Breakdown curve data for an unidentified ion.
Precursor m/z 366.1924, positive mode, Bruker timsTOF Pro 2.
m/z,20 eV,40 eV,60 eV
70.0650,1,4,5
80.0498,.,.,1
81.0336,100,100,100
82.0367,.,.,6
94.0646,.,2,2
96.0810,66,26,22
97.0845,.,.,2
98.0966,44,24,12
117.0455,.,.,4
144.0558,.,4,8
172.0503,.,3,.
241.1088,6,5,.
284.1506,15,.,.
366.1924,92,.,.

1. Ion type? [M+H]+
2. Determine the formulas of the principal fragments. 284.1506 C15H18N5O+, 98.0966 C6H12N+, 96.0810 C6H10N+, 81.0336 C5H5O+
3. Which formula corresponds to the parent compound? C20H23N5O2
4. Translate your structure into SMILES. CN1CCC(N(Cc2ccco2)C(=O)c2cccc(-n3cccn3)n2)CC1
